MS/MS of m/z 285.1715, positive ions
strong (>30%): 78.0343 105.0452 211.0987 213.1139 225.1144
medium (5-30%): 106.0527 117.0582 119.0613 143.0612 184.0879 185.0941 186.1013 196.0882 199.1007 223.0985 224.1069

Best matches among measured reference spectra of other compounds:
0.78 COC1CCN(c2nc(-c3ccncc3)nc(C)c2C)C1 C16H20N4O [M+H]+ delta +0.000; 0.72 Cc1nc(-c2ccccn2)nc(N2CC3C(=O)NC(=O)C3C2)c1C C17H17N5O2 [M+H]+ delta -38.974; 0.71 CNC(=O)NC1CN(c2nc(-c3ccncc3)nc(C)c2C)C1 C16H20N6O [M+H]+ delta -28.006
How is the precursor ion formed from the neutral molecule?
[M+H]+
What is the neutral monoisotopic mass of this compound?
284.1637
Predicted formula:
C16H20N4O
Write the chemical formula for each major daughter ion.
225.1144 C13H13N4+, 223.0985 C13H11N4+, 213.1139 C12H13N4+, 211.0987 C12H11N4+, 143.0612 C9H7N2+, 106.0527 C6H6N2+, 105.0452 C6H5N2+, 78.0343 C5H4N+
Structure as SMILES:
COC1CCN(c2nc(-c3ccccn3)nc(C)c2C)C1
What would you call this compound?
4-[(3S)-3-methoxypyrrolidin-1-yl]-5,6-dimethyl-2-(pyridin-2-yl)pyrimidine
Instrument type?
Bruker timsTOF Pro 2
CE:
60 eV
Collision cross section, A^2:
167.1
